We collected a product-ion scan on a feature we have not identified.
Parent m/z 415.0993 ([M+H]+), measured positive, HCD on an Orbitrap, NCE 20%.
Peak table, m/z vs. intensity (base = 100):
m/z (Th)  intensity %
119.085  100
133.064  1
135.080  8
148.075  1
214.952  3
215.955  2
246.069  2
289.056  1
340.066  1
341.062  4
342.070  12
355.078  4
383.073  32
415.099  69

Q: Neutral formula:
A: C20H19ClN4O2S
Q: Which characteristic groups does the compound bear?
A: ester, methoxy, benzene ring, thiophene, aryl chloride
Q: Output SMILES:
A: COC(=O)CC1N=C(c2ccc(Cl)cc2)c2c(sc(C)c2C)-n2c(C)nnc21
